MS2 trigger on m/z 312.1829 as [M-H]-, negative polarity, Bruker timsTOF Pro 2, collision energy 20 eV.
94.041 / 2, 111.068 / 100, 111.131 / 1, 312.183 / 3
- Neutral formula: C17H23N5O
- What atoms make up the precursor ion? C17H22N5O-
- Main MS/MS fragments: 111.068 C4H7N4-
- Which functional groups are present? urea, benzene ring
- Assigned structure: CC(NC(=O)NC(c1ccccc1)C1CCCC1)c1nc[nH]n1
